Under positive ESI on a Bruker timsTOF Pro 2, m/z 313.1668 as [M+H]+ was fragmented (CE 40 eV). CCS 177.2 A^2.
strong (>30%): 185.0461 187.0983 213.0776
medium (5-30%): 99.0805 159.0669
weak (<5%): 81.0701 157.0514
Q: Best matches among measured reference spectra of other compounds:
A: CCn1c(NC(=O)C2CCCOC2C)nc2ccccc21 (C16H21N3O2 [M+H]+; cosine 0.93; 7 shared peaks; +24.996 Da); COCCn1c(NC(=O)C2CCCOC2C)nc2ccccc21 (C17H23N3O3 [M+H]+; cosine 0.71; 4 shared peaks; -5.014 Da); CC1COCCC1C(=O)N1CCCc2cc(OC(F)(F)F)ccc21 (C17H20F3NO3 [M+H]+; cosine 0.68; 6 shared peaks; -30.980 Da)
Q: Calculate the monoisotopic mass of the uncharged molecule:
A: 312.1586
Q: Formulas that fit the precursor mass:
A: C11H26Cl2N6 (-0.2 ppm), C14H21FN4O3 (-0.8 ppm), C17H20N4O2 (+2.9 ppm), C9H25ClN8S (-5.2 ppm), C10H25FN6S2 (+9.3 ppm); 31 CHNOPSFCl formulas within 10 ppm
Q: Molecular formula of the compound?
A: C17H20N4O2
Q: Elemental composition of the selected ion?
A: C17H21N4O2+
Q: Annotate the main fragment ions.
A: 213.0776 C11H9N4O+, 187.0983 C10H11N4+, 185.0461 C9H5N4O+
Q: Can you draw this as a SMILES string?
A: CCn1c(NC(=O)C2CCCOC2C)nc2cc(C#N)ccc21
